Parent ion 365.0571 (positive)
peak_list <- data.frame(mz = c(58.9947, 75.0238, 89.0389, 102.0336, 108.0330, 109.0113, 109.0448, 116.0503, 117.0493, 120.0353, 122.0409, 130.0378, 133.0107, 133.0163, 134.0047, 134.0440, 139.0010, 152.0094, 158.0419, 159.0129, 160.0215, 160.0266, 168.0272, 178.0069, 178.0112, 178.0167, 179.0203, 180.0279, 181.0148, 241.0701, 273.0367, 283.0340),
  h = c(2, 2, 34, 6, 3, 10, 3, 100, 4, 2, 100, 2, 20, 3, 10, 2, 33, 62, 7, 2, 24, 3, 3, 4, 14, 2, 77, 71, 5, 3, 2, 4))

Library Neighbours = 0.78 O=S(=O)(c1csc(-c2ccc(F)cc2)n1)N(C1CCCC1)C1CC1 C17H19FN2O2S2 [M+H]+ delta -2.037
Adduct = [M+H]+
Candidate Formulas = C17H11F3N2O2S (+1.3 ppm), C16H13FN2O5S (-8.5 ppm), C20H8N6S (-9.0 ppm); 166 CHNOPSFCl formulas within 10 ppm
Formula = C17H11F3N2O2S
Fragments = 180.0279 C9H7FNS+; 179.0203 C9H6FNS+; 160.0215 C9H6NS+; 109.0448 C7H6F+
Diagnostic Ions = 109.0448 = fluorobenzyl
Groups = amide, methoxy, benzene ring, thiazole, aryl fluoride
Smiles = COc1c(F)cc(NC(=O)c2cnc(-c3ccccc3F)s2)cc1F
Instrument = Bruker timsTOF Pro 2
Collision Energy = 60 eV
Ccs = 179.8
